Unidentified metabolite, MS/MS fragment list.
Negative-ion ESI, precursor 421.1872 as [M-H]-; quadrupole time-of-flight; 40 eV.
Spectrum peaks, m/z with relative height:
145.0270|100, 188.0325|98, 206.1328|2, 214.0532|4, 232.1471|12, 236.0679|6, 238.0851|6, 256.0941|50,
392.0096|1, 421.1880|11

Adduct [M-H]- -> M = 421.1872 + 1.0073 = 422.1945 Da
Candidate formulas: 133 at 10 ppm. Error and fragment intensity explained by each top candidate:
C17H27N8O3P +0.2 ppm, 97%
C17H35N4O2PS2 +1.4 ppm, 98%
C21H28F2N4OS -1.7 ppm, 98%
C23H26N4O4 -2.2 ppm, 100%
C21H25F3N4O2 +3.6 ppm, 98%
Coverage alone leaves C21H25F3N4O2 and C23H26N4O4 tied. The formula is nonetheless C21H25F3N4O2 (+3.6 ppm, RDBE 10).
Breaking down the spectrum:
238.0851 C13H11F3N-, loss of C8H13N3O2
236.0679 C13H9F3N-, loss of C8H15N3O2
188.0325 C8H5F3NO-, loss of C13H19N3O
145.0270 C7H4F3-, loss of C14H20N4O2
Fragment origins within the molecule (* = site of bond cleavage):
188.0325 *N(*)C(=O)c1ccc(C(F)(F)F)cc1
145.0270 *c1ccc(C(F)(F)F)cc1
Pretty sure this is CC(CNC(=O)C1CCN(C(=O)c2ccc(C(F)(F)F)cc2)CC1)Cn1cccn1 - formula checks out as C21H25F3N4O2.
